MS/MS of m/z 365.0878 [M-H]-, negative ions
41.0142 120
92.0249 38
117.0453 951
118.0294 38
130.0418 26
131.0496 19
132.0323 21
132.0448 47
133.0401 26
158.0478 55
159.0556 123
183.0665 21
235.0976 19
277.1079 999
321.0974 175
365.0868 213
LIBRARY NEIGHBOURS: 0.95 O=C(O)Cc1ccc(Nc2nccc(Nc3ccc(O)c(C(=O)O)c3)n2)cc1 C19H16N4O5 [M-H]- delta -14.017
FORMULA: C18H14N4O5
FRAGMENTS: 321.0974 C17H13N4O3-, 277.1079 C16H13N4O-, 118.0294 C7H4NO-
NEUTRAL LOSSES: CO2 (carbon dioxide) to 321.0974
SMILES: O=C(O)c1cccc(Nc2nccc(Nc3ccc(O)c(C(=O)O)c3)n2)c1
INSTRUMENT: Orbitrap ID-X, MSn scans merged into one pseudo-MS2
COLLISION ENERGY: NCE 20/30/40/60 merged
